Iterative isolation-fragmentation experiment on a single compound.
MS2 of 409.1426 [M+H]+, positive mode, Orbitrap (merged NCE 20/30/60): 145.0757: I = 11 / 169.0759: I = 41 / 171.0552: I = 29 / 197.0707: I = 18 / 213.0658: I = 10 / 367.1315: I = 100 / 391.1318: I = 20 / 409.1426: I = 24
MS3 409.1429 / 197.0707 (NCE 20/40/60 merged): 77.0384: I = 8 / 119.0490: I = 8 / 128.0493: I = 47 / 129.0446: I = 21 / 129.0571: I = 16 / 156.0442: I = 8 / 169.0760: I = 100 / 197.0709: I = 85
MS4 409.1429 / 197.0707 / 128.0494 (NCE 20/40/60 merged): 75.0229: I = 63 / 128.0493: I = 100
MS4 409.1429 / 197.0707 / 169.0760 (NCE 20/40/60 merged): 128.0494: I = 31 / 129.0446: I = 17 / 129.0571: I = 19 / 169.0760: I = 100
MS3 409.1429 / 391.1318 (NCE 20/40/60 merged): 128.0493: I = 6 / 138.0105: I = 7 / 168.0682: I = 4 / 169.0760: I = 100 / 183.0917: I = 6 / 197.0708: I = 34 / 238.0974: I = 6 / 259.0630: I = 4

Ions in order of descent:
C22H22ClN4O2+, minus C10H13ClN2O gives C12H9N2O+, minus C3H3NO gives C9H6N+
C22H22ClN4O2+, minus C10H13ClN2O gives C12H9N2O+, minus CO gives C11H9N2+
C22H22ClN4O2+, minus H2O gives C22H20ClN4O+
Question: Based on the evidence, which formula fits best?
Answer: C22H21ClN4O2
Question: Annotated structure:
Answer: CC(=O)Nc1cccc2c(C(=O)N3CCN(c4ccccc4Cl)CC3)ccnc12
Question: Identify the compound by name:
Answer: N-{4-[4-(2-CHLOROPHENYL)PIPERAZINE-1-CARBONYL]QUINOLIN-8-YL}ACETAMIDE
